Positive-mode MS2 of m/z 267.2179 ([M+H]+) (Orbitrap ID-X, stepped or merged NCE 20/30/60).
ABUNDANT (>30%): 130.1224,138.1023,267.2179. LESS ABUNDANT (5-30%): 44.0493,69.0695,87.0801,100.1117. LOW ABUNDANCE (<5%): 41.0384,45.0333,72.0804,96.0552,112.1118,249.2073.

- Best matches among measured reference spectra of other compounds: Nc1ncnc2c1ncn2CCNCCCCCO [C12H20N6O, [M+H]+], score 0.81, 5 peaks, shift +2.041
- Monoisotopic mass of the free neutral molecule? 266.2107
- What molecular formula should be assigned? C14H26N4O
- Give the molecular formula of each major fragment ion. 138.1023 C7H12N3+, 130.1224 C7H16NO+, 100.1117 C6H14N+, 69.0695 C5H9+, 44.0493 C2H6N+
- SMILES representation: CC(N(C)Cc1nnc2n1CCCCC2)C(C)(C)O
